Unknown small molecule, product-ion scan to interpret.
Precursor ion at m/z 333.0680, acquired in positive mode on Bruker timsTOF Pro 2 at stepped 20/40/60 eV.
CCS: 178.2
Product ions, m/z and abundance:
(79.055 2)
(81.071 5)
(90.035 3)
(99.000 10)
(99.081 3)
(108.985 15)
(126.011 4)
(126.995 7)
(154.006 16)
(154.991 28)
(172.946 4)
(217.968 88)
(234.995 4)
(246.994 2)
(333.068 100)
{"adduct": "[M+H]+", "formula": "C13H17ClN2O4S", "smiles": "NS(=O)(=O)c1ccc(C(=O)NCC2CCCOC2)cc1Cl"}
